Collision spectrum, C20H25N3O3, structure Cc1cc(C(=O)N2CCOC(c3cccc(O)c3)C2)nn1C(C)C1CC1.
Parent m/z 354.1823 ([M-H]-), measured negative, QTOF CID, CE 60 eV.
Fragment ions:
large, > 30 % | 81.046 [C4H5N2-]	121.029 [C7H5O2-]	135.044 [C8H7O2-]
medium, 5–30 % | 92.026 [C4H2N3-]	93.035 [C6H5O-]	106.042 [C5H4N3-]	107.050 [C7H7O-]	108.033 [C5H4N2O-]	125.033	132.045 [C8H6NO-]	133.066 [C9H9O-]	144.046 [C9H6NO-]	146.060 [C9H8NO-]	158.061 [C10H8NO-]	160.039 [C9H6NO2-]	160.076 [C10H10NO-]	178.086 [C10H12NO2-]	199.087 [C12H11N2O-]
small, ≤ 5 % | 123.044 [C7H7O2-]	149.107 [C9H13N2-]
Collision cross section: 188.3
